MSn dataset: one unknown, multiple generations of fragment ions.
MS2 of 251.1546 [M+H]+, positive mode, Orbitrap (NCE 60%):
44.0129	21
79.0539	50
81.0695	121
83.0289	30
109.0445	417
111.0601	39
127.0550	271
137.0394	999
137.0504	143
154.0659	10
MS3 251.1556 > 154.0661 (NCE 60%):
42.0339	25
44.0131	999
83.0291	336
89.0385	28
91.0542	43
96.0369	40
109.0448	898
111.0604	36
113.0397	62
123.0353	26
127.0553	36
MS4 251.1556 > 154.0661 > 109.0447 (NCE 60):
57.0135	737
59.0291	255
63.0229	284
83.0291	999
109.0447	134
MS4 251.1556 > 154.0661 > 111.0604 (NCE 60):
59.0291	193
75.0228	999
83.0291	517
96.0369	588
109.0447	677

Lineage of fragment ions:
C14H20FN2O+ -(C6H11N)-> C8H9FNO+ -(CH3NO)-> C7H6F+
C14H20FN2O+ -(C6H11N)-> C8H9FNO+ -(CHNO)-> C7H8F+
Q: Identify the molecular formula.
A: C14H19FN2O
Q: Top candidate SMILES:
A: Cc1cc(F)cc(C(=O)NC2CCCC2CN)c1
